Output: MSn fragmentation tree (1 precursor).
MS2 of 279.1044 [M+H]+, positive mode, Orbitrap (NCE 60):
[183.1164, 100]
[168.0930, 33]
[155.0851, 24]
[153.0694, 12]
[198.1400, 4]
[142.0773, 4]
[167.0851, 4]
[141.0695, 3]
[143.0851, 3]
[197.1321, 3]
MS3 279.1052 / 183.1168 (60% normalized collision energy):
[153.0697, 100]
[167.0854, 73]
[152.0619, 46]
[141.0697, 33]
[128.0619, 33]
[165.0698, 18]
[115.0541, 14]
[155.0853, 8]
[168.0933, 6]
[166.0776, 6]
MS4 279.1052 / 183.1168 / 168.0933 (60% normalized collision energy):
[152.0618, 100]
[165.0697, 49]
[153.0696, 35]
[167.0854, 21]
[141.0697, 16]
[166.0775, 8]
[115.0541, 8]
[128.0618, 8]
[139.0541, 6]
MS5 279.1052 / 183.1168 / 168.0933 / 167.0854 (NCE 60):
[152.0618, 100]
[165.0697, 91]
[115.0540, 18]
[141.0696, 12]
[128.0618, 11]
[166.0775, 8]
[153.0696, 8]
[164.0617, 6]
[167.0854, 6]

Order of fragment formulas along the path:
C15H19O3S+, minus CH4O3S gives C14H15+, minus CH3 gives C13H12+, minus H gives C13H11+
Molecular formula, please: C15H18O3S. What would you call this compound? Gualenic acid. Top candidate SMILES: Cc1cc(S(=O)(=O)O)c2c(C)ccc(C(C)C)cc1-2.
